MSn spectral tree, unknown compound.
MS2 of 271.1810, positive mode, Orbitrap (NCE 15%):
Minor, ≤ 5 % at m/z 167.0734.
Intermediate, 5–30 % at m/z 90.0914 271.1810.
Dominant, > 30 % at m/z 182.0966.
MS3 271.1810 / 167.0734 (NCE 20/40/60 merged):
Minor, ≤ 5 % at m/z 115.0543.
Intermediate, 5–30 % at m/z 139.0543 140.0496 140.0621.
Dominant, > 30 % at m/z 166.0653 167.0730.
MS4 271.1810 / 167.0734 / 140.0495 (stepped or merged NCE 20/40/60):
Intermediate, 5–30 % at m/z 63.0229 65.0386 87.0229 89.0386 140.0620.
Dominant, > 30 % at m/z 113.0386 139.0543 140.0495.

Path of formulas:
C17H23N2O+, minus C5H14NO gives C12H9N+, minus C2H3 gives C10H6N+
adduct: [M+H]+
formula: C17H22N2O
class: Benzenoids > Benzene and substituted derivatives > Benzylethers
smiles: CN(C)CCOC(C)(c1ccccc1)c1ccccn1
name: UNII-WC177DTO9Q
